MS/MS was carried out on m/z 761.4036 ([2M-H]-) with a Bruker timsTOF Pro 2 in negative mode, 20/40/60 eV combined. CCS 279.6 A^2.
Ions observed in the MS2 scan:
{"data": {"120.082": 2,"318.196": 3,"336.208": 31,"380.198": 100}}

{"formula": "C22H27N3O3", "fragments": "380.198 C22H26N3O3-, 336.208 C21H26N3O-, 318.196 C21H24N3-", "smiles": "Cc1cccc(C)c1NC(=O)CN1CCN(Cc2cccc(C(=O)O)c2)CC1", "name": "3-[(4-{[(2,6-dimethylphenyl)carbamoyl]methyl}piperazin-1-yl)methyl]benzoic acid"}
